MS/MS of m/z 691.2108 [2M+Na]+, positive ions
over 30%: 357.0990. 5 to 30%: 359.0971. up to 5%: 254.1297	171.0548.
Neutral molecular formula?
C15H18N4O3S
How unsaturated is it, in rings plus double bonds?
9
Tentative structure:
NS(=O)(=O)C1CCCN(C(=O)c2ccn(-c3ccccc3)n2)C1
Which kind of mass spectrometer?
Bruker timsTOF Pro 2
Which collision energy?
stepped 20/40/60 eV
Collision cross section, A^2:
238.4
